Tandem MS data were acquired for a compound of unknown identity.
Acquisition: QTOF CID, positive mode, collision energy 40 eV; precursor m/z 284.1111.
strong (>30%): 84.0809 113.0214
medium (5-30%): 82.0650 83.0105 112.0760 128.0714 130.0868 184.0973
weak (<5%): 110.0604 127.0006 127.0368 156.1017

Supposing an [M+H]+ ion, M works out to 284.1111 - 1.0073 = 283.1038 Da.
Formula: C11H16F3NO4, +2.4 ppm, RDBE 3 (one of 22 candidates at 10 ppm).
Fragment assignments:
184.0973 C9H14NO3+, loss of C2H3F3O
130.0868 C6H12NO2+, loss of C5H5F3O2
128.0714 C6H10NO2+, loss of C5H7F3O2
113.0214 C3H4F3O+, loss of C8H13NO3
112.0760 C6H10NO+, loss of C5H7F3O3
84.0809 C5H10N+, loss of C6H7F3O4
83.0105 C2H2F3+, loss of C9H15NO4
Observed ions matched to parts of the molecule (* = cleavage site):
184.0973 *CCC(=O)N1CCC(C)(C(=O)O)C1
130.0868 *N1CCC(C)(C(=O)O)C1
128.0714 *N1CCC(C)(C(=O)O)C1
113.0214 *COCC(F)(F)F
The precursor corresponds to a C11H16F3NO4 species with structure CC1(C(=O)O)CCN(C(=O)CCOCC(F)(F)F)C1.
